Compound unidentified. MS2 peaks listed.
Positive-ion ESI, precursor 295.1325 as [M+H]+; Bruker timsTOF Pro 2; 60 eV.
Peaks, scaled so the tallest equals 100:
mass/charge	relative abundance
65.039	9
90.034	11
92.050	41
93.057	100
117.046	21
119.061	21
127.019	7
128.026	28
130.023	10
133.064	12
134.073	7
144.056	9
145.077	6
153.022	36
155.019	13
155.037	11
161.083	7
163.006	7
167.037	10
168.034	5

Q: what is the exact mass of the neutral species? 294.1247. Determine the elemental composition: C14H19ClN4O. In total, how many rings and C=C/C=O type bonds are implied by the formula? 7. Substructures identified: aniline nitrogen; benzene ring; aryl chloride. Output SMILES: CCc1nc(CNc2cccc(Cl)c2NC(C)C)no1.
